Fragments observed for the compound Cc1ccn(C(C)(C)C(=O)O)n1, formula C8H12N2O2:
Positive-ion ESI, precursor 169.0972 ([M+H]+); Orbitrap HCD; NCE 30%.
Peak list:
tall (30-100%): 83.060 [C4H7N2+], 123.091 [C7H11N2+] | medium (5-30%): 59.049 [C3H7O+], 169.097 [C8H13N2O2+] | short (0-5%): 87.044 [C4H7O2+]
